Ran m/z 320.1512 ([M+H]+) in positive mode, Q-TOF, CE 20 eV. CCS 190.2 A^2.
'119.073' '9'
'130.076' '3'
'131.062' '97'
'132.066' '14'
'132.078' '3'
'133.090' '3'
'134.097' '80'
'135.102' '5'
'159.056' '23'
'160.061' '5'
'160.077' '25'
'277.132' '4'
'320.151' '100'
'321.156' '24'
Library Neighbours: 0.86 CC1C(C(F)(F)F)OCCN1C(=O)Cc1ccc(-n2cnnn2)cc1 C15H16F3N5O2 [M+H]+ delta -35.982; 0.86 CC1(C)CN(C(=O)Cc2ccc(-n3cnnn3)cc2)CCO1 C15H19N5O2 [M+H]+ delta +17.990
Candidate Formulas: C18H17N5O (+1.9 ppm), C12H24F3NO3S (+3.2 ppm), C9H24Cl2FN7 (-4.7 ppm), C15H21N5OS (-8.6 ppm), C16H27Cl2NO (-9.5 ppm); 34 CHNOPSFCl formulas within 10 ppm
Formula: C18H17N5O
Precursor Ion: C18H18N5O+
Fragments: 160.077 C10H10NO+; 134.097 C9H12N+; 119.073 C8H9N+
Rdbe: 13
Groups: amide; benzene ring
Smiles: Cc1cccc2c1N(C(=O)Cc1ccc(-n3cnnn3)cc1)CC2
